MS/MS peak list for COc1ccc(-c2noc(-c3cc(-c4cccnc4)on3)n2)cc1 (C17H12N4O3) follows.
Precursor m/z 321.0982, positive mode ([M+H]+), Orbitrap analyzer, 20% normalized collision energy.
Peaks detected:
175.0504(100)|106.0287(23)|278.0927(22)|321.0979(20)|147.0553(19)|149.0346(12)|235.0740(3)|123.0680(3)|80.0493(2)|198.0528(2)
